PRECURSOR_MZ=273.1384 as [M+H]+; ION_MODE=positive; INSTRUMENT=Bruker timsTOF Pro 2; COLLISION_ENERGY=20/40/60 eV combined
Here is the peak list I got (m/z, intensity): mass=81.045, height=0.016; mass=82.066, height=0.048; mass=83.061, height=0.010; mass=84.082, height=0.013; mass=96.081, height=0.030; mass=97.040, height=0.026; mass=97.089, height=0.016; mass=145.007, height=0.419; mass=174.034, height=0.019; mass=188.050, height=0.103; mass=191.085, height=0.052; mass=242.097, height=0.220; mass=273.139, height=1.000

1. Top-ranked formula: C11H20N4O2S
2. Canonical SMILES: S(=O)(=O)(c1cnn(C)c1)N1CCCC(CNC)C1
